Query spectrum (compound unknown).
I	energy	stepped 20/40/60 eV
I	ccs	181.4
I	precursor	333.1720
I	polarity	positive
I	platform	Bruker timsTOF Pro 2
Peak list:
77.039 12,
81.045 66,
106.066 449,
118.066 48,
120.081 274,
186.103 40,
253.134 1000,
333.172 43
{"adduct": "[M+H]+", "neutral_mass": "332.1637", "precursor_ion": "C20H21N4O+", "fragments": "253.134 C16H17N2O+, 120.081 C8H10N+, 106.066 C7H8N+", "formula": "C20H20N4O", "rdbe": "13", "groups": "amide, aniline nitrogen, benzene ring, imidazole", "smiles": "O=C(Cc1ccc(NCc2ncc[nH]2)cc1)N1CCc2ccccc21"}
